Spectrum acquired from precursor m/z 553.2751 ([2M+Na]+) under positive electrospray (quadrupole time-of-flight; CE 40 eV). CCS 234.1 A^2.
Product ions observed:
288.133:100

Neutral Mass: 265.1426
Formula: C13H19N3O3
